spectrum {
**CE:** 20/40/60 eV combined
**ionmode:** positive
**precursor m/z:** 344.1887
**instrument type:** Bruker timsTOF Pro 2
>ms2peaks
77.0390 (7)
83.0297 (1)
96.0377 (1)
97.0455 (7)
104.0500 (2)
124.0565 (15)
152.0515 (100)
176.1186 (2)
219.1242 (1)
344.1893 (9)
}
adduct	[M+H]+
neutral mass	343.1808
precursor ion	C18H23FN5O+
fragments	152.0515 C8H7FNO+, 124.0565 C7H7FN+, 97.0455 C6H6F+
diagnostic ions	77.0390 = phenyl
formula	C18H22FN5O
rdbe	10
groups	amide, secondary amine, aniline nitrogen, benzene ring, piperidine, pyrazole, aryl fluoride
smiles	CNc1ccc(C(=O)N2CCC(n3ncc4c3CNC4)CC2)cc1F
